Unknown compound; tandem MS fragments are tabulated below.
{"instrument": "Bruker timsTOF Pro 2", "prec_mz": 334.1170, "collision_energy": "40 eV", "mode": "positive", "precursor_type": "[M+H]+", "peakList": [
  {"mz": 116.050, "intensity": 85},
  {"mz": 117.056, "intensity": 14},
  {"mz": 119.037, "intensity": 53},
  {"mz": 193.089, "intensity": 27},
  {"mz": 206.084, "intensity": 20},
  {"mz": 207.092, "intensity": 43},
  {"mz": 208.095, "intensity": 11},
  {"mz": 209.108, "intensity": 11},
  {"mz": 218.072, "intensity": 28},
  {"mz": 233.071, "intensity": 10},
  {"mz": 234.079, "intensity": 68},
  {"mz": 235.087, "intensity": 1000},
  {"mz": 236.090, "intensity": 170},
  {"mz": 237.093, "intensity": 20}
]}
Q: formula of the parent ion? C17H15F3N3O+. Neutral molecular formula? C17H14F3N3O. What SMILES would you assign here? N#Cc1ccccc1CNc1ccccc1C(=O)NCC(F)(F)F.
